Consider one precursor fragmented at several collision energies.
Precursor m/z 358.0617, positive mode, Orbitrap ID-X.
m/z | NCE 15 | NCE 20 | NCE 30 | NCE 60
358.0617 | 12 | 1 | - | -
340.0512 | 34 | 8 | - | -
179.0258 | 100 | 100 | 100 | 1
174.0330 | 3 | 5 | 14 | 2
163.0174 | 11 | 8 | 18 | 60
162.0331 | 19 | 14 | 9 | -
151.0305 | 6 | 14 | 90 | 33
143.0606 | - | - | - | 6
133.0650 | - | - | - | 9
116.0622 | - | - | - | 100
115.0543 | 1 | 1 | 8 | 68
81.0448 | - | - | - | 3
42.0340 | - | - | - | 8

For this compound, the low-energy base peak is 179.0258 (C10H8ClO+) and the high-energy base peak is 116.0622 (C9H8+).
ADDUCT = [M+H]+
FRAGMENTS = 340.0512 C14H15ClN3O3S+, 179.0258 C10H8ClO+, 174.0330 C5H8N3O2S+, 162.0331 C4H8N3O2S+, 151.0305 C9H8Cl+, 116.0622 C9H8+, 115.0543 C9H7+
FORMULA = C14H16ClN3O4S
SMILES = Cn1cnc(S(=O)(=O)NCC(Cc2ccccc2Cl)C(=O)O)c1
